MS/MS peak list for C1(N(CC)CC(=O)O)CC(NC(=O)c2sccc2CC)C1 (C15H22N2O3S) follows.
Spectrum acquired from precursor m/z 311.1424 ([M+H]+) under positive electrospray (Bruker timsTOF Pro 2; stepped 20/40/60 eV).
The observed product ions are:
High (above 30% of base peak) at m/z 139.022, 311.143.
Mid (5-30%) at m/z 77.039, 97.012, 111.027, 141.018, 156.103, 208.080.
Collision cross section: 172.2
